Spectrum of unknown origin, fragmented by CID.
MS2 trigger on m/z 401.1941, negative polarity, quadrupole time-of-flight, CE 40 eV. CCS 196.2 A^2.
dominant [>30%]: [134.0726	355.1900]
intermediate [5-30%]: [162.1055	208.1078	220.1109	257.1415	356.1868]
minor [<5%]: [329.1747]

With [M+HCOO]- as the ion type, we get M = 401.1941 - 44.9982 = 356.1959.
Accurate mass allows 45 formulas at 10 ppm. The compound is C18H24N6O2 (-0.5 ppm, 10 rings plus double bonds).
The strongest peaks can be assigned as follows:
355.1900 C18H23N6O2-, loss of formic acid from the adduct (CH2O2)
329.1747 C16H21N6O2-, loss of C3H4O2
220.1109 C11H14N3O2-, loss of C8H11N3O2
208.1078 C10H14N3O2-, loss of C9H11N3O2
162.1055 C9H12N3-, loss of C10H13N3O4
134.0726 C7H8N3-, loss of C12H17N3O4
Fragment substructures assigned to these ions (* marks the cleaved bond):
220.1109 *CC1CC(c2nnc3n2CCOC3)CC1O
208.1078 *C1CC(c2nnc3n2CCOC3)CC1O
162.1055 *C(*)CNc1ncnc2c1CCC2
134.0726 *Nc1ncnc2c1CCC2
Structure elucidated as C1(CNc2ncnc3c2CCC3)CC(c2nnc3n2CCOC3)CC1O; its formula is C18H24N6O2.
